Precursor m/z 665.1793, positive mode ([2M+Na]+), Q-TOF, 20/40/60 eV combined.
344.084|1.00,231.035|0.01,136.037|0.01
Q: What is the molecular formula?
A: C15H16FN3O2S
Q: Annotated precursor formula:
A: C30H32F2N6NaO4S2+
Q: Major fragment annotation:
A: 344.084 C15H16FN3NaO2S+
Q: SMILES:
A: N1CC(O)CC1C(=O)Nc1nc(-c2ccc(F)cc2)c(C)s1
